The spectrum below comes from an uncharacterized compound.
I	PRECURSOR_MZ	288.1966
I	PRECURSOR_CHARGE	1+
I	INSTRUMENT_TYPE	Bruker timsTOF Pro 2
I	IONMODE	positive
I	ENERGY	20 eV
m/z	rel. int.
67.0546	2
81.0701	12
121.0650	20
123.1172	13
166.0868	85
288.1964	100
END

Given [M+H]+, one obtains M = 288.1966 - 1.0073 = 287.1893 Da.
9 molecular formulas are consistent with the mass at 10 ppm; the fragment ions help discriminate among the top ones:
C11H25N7S +0.4 ppm, 20%
C18H25NO2 +2.8 ppm, 100%
C8H23F2N7O2 +4.2 ppm, 65%
C13H26ClN5 +5.7 ppm, 20%
C11H22FN7O +8.1 ppm, 35%
m/z 123.1172 fits C9H15+ from C18H25NO2 but has no sub-formula in C8H23F2N7O2.
Preferred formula C18H25NO2 -- +2.8 ppm, RDBE 7, strongest fragment support.
Interpreting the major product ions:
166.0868 C9H12NO2+, loss of C9H14
123.1172 C9H15+, loss of C9H11NO2
121.0650 C8H9O+, loss of C10H17NO; methoxybenzyl
81.0701 C6H9+, loss of C12H17NO2
Fragment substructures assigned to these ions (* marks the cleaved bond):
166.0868 *NC(=O)Cc1ccc(OC)cc1
123.1172 *C(C)C1CC2CCC1C2
121.0650 *Cc1ccc(OC)cc1
81.0701 *CC1CCC(*)C1
Record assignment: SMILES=COc1ccc(CC(=O)NC(C)C2CC3CCC2C3)cc1; formula=C18H25NO2
